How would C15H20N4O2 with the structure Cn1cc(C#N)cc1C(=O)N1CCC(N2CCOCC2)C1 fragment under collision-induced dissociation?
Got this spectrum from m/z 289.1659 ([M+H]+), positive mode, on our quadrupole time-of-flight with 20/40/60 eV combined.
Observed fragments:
78.035:13 96.045:3 105.046:18 133.041:100 183.113:7 202.098:25 261.135:14 289.166:79
CCS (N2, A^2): 170.5
